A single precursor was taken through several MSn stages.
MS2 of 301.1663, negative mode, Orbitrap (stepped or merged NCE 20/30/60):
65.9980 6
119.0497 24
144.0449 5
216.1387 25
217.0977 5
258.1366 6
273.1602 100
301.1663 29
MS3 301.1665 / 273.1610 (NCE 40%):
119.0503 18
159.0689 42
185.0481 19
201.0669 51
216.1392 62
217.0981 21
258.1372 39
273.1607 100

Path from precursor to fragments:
C16H21N4O2-, minus N2 gives C16H21N2O2-
ADDUCT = [M-H]-
FORMULA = C16H22N4O2
SMILES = CC(c1cccc(O)c1)N(C)C(=O)c1cn(C(C)(C)C)nn1
